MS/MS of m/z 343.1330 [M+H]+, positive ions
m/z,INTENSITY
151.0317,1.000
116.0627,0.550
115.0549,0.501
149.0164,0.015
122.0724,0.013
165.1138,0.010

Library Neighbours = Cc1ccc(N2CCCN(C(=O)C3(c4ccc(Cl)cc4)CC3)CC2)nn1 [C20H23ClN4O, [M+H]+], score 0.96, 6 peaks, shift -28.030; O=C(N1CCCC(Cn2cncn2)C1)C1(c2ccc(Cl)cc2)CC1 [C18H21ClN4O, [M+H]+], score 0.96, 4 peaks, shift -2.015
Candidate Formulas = C18H19ClN4O (+2.9 ppm), C14H25Cl2FN2O2 (-5.8 ppm), C13H16F6N4 (-6.4 ppm); 74 CHNOPSFCl formulas within 10 ppm
Formula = C18H19ClN4O
Fragments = 151.0317 C9H8Cl+; 116.0627 C9H8+; 115.0549 C9H7+
Groups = amide, benzene ring, piperazine, aryl chloride
Name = 3-{4-[1-(3-chlorophenyl)cyclopropanecarbonyl]piperazin-1-yl}pyridazine
Smiles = O=C(N1CCN(c2cccnn2)CC1)C1(c2cccc(Cl)c2)CC1
Instrument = Bruker timsTOF Pro 2
Collision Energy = 40 eV
Ccs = 174.6
